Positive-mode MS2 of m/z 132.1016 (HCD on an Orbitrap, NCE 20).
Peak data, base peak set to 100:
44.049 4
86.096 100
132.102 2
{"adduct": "[M+H]+", "formula": "C6H13NO2", "diagnostic_ions": "86.096 = leucine/isoleucine immonium", "class": "Carboxylic acids and derivatives / Amino acids, peptides, and analogues", "name": "L-leucine", "smiles": "OC(=O)C(N)CC(C)C", "reported_from": "Caenorhabditis elegans, Homo sapiens, Saccharomyces cerevisiae, Punica granatum and others"}
